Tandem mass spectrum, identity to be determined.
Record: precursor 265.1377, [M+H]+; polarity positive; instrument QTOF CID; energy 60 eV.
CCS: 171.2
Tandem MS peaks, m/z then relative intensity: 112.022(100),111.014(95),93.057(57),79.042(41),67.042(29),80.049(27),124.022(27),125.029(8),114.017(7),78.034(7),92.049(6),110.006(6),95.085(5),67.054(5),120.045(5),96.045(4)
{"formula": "C14H20N2OS", "smiles": "O=C(CSc1ccncc1)NC1CCCCCC1"}
